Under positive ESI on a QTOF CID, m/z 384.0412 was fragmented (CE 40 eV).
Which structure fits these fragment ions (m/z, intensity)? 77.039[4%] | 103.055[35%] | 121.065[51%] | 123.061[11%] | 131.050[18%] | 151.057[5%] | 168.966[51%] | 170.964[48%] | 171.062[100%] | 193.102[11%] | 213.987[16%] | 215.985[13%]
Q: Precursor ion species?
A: [M+H]+
Q: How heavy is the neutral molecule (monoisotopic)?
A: 383.0332
Q: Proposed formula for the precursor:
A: C17H17BrF2NO2+
Q: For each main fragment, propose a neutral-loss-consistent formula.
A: 213.987 C8H9BrNO+, 171.062 C9H9F2O+, 131.050 C9H7O+, 121.065 C8H9O+, 103.055 C8H7+
Q: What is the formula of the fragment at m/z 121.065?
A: C8H9O+
Q: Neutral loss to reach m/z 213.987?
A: C9H8F2O
Q: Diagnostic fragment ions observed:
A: 77.039 = phenyl
Q: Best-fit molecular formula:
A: C17H16BrF2NO2
Q: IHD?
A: 9
Q: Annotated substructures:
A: amide; benzene ring; aryl bromide
Q: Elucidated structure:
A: CC(NC(=O)Cc1ccc(Br)cc1)c1cccc(OC(F)F)c1
